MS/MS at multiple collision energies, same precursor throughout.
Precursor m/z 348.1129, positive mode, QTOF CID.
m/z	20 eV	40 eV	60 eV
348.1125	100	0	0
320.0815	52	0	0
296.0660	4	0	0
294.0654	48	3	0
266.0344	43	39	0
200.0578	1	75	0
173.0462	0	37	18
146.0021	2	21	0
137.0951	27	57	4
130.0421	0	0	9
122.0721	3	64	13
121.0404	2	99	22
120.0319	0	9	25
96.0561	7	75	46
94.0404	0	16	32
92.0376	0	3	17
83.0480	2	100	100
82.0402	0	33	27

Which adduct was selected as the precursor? [M+H]+. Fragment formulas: 320.0815 C13H14N5O3S+, 294.0654 C11H12N5O3S+, 266.0344 C9H8N5O3S+, 146.0021 C3H4N3O2S+, 122.0721 C6H8N3+, 121.0404 C6H5N2O+, 96.0561 C4H6N3+, 94.0404 C4H4N3+. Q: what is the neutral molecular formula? C15H17N5O3S. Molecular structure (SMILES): C(C1CC1)n1nccc1NS(=O)(=O)c1cnc2onc(CC)c2c1. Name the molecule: N-[1-(cyclopropylmethyl)-1H-pyrazol-5-yl]-3-ethyl-[1,2]oxazolo[5,4-b]pyridine-5-sulfonamide.
